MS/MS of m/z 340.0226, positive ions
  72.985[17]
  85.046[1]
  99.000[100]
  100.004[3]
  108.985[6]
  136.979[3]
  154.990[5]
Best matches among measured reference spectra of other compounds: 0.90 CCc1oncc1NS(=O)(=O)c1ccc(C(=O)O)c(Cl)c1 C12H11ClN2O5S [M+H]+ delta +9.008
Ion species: [M+H]+
Elemental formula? C12H12ClF2NO4S
Ion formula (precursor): C12H13ClF2NO4S+
Which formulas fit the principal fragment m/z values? 136.979 C7H2ClO+
Q: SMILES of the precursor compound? O=C(O)c1ccc(S(=O)(=O)NC2CCCC2(F)F)c(Cl)c1
Instrument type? Bruker timsTOF Pro 2
Collision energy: 60 eV
CCS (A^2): 167.0
